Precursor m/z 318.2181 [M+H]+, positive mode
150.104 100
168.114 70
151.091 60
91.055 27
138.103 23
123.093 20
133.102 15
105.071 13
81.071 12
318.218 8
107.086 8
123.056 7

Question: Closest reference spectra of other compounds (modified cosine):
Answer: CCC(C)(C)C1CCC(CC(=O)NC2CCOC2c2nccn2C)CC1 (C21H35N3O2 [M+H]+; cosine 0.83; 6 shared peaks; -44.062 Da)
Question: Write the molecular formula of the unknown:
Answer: C18H27N3O2
Question: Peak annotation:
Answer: 168.114 C8H14N3O+, 150.104 C8H12N3+, 91.055 C7H7+
Question: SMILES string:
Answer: Cn1ccnc1C1OCCC1NC(=O)C1CC1C1CCCCC1
Question: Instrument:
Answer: Bruker timsTOF Pro 2
Question: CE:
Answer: 40 eV
Question: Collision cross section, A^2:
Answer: 185.2
